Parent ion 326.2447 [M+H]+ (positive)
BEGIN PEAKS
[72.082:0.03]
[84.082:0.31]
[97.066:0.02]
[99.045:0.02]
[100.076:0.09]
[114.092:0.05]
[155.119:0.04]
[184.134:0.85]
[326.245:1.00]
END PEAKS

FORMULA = C17H31N3O3
FRAGMENTS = 184.134 C10H18NO2+; 155.119 C8H15N2O+; 114.092 C6H12NO+; 100.076 C5H10NO+; 84.082 C5H10N+
RDBE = 4
SMILES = CC1CN(CCC(=O)N2CCN(C)CC2)CC2(CCCOC2)O1
INSTRUMENT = Bruker timsTOF Pro 2
COLLISION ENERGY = stepped 20/40/60 eV
CCS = 181.2
